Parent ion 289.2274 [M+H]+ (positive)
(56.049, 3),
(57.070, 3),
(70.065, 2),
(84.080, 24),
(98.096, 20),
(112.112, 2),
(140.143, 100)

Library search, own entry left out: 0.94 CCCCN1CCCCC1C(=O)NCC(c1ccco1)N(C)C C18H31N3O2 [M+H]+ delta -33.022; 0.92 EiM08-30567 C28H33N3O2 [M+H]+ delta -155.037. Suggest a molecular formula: C18H28N2O. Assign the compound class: Organic acids and derivatives > Carboxylic acids and derivatives > Amino acids, peptides, and analogues. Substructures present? amide; tertiary amine; benzene ring; piperidine. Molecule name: Levobupivacaine. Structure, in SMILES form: CCCCN1CCCCC1C(=O)Nc1c(C)cccc1C. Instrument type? Orbitrap ID-X. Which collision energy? 60% (normalized).
